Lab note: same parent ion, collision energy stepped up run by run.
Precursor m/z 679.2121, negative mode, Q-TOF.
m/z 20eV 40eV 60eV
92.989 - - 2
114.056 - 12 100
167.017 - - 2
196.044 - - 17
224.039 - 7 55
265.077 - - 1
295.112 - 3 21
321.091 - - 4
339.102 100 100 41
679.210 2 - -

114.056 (C5H8NO2-) becomes the base peak at high energy, while 339.102 (C15H19N2O5S-) holds that role at low energy.
ADDUCT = [2M-H]-
FRAGMENTS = 339.102 C15H19N2O5S-, 295.112 C14H19N2O3S-, 224.039 C10H10NO3S-, 196.044 C9H10NO2S-, 114.056 C5H8NO2-
FORMULA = C15H20N2O5S
SMILES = CNS(=O)(=O)c1ccc(CCC(=O)N2CCCC2C(=O)O)cc1
